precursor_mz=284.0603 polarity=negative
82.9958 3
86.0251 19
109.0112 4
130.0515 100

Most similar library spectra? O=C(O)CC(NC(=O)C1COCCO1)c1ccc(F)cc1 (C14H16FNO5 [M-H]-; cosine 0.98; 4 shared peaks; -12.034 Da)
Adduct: [M-H]-
Computed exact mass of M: 285.0671
Identify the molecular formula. C12H15NO5S
Neutral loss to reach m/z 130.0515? C7H6O2S
Detected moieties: carboxylic acid, amide, thiophene
Structure, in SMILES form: O=C(O)CC(NC(=O)C1COCCO1)c1cccs1
Which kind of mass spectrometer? Bruker timsTOF Pro 2
Energy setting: 40 eV
Collision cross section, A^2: 167.1
